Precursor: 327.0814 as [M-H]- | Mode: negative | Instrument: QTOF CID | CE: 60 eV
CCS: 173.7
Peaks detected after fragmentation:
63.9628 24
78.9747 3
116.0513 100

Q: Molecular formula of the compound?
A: C17H16N2O3S
Q: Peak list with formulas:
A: 116.0513 C8H6N-; 78.9747 HNO2S-; 63.9628 O2S-
Q: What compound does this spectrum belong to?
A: 1-(3-cyanophenyl)-N-[(1S,2R)-2-hydroxy-2,3-dihydro-1H-inden-1-yl]methanesulfonamide
Q: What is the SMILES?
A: N#Cc1cccc(CS(=O)(=O)NC2c3ccccc3CC2O)c1
